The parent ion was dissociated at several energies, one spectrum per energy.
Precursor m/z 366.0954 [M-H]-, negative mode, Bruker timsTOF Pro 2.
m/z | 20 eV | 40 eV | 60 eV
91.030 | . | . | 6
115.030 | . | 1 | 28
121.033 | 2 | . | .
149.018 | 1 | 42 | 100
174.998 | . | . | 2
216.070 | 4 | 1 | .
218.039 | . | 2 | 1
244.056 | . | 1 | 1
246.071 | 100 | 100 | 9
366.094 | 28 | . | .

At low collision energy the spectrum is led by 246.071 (C12H12N3OS-); at high energy, 149.018 (C7H5N2S-) takes over.
FORMULA	C16H21N3O3S2
SMILES	CCCCS(=O)(=O)N1CCCC1C(=O)Nc1ccc2ncsc2c1
